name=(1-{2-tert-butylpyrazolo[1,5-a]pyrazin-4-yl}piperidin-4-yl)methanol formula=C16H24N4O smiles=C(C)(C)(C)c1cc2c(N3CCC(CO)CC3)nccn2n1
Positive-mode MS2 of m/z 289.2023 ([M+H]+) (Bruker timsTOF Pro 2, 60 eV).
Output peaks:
120.0568=412 = C6H6N3+;146.0717=147;160.0863=227 = C9H10N3+;161.0857=228;173.0832=526 = C9H9N4+;175.0984=609 = C9H11N4+;176.1089=241;187.0987=1000 = C10H11N4+;201.1144=166 = C11H13N4+;203.1303=393 = C11H15N4+;273.1720=488 = C15H21N4O+
CCS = 176.9
